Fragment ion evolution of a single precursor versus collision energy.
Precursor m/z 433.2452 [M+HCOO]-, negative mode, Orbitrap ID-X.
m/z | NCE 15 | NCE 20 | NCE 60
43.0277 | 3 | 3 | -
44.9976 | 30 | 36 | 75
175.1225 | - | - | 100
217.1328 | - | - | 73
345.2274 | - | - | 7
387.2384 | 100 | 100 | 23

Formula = C21H32N4O3
Smiles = CC(=O)Nc1ccc(C(=O)NCCCN2CCOCC2)c(N2CCCCC2)c1
Name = 4-ACETAMIDO-N-[3-(MORPHOLIN-4-YL)PROPYL]-2-(PIPERIDIN-1-YL)BENZAMIDE
